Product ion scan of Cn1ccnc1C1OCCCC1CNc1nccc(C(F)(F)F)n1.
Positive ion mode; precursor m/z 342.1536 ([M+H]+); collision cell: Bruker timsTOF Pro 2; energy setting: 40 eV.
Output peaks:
167.119 100
176.043 22
149.108 12
179.118 5
122.084 5
121.077 4
95.061 3
107.061 2
